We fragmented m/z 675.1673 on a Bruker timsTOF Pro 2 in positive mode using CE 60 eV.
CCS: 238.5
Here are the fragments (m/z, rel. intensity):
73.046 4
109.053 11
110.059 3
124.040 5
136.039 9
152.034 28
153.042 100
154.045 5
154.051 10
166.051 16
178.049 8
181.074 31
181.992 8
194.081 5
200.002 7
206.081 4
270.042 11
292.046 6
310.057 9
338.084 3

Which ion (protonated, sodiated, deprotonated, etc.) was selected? [2M+H]+
Theoretical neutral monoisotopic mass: 337.0796
Best-fit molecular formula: C13H17F2NO5S
Which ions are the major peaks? 152.034 C7H6NO3+; 136.039 C7H6NO2+; 109.053 C6H7NO+
Which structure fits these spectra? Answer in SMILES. CCOC(=O)c1ccc(NS(=O)(=O)CCC(C)(F)F)c(O)c1
